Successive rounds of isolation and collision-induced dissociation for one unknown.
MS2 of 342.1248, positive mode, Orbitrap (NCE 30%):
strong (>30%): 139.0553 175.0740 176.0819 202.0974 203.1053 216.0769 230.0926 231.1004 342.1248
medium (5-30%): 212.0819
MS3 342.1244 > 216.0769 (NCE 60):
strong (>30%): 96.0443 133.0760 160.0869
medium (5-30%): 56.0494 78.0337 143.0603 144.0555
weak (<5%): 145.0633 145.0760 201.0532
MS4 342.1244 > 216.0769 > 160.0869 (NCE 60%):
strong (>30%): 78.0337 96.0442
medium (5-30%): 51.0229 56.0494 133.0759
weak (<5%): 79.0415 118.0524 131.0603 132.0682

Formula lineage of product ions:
C18H17FN3O3+ -(C7H7FO)-> C11H10N3O2+ -(C2O2)-> C9H10N3+
{"adduct": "[M+H]+", "formula": "C18H16FN3O3", "smiles": "Cc1nc2ccccn2c(=O)c1NC(=O)C(C)Oc1ccccc1F"}
